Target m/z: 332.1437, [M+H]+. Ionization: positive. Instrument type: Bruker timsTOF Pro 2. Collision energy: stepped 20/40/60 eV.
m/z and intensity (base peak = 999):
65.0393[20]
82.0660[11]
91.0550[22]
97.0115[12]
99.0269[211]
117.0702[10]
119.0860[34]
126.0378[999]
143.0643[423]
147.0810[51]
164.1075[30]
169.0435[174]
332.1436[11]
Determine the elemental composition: C17H21N3O2S. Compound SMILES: CCc1cnc(CNC(=O)NC2COc3c(C)cccc3C2)s1.
